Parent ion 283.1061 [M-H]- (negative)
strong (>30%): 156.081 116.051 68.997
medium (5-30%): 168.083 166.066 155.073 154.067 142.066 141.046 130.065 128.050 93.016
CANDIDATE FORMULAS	C14H15F3N2O (-1.0 ppm), C13H23Cl2FO (+8.4 ppm), C10H20O9 (+9.3 ppm); 32 CHNOPSFCl formulas within 10 ppm
FORMULA	C14H15F3N2O
FRAGMENTS	166.066 C12H8N-; 156.081 C11H10N-; 128.050 C9H6N-; 116.051 C8H6N-; 68.997 CF3-
NAME	4-(1H-indol-3-yl)-N-(2,2,2-trifluoroethyl)butanamide
SMILES	O=C(CCCc1c[nH]c2ccccc12)NCC(F)(F)F
INSTRUMENT	Bruker timsTOF Pro 2
COLLISION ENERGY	60 eV
CCS	154.9
